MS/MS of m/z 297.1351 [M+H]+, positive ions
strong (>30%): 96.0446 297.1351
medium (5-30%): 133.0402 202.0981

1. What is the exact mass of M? 296.1273
2. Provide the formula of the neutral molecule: C16H16N4O2
3. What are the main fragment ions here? 202.0981 C11H12N3O+; 133.0402 C7H5N2O+; 96.0446 C5H6NO+
4. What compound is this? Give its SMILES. Cn1cc(C#N)cc1C(=O)N1CCC(Oc2cccnc2)C1
5. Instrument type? Bruker timsTOF Pro 2
6. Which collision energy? 20 eV
7. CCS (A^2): 169.4
